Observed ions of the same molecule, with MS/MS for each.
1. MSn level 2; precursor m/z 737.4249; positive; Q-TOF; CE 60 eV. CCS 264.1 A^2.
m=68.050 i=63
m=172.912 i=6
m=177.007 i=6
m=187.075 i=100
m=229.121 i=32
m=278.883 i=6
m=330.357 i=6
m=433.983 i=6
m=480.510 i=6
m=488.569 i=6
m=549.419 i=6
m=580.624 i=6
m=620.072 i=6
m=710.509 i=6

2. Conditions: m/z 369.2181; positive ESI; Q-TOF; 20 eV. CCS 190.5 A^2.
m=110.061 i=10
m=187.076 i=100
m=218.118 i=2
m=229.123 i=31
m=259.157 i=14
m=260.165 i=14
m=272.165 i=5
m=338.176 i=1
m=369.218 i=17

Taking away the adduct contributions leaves 368.2088 from 737.4249 as [2M+H]+; 368.2108 from 369.2181 as [M+H]+.
{"formula": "C22H28N2O3", "fragments": "from the [M+H]+ precursor, 260.165 C16H22NO2+; 259.157 C16H21NO2+; 229.123 C15H17O2+; 187.076 C12H11O2+; 110.061 C6H8NO+", "smiles": "Cc1noc(C)c1CN(C)C(=O)C1CC12CCOc1ccc(C(C)C)cc12"}
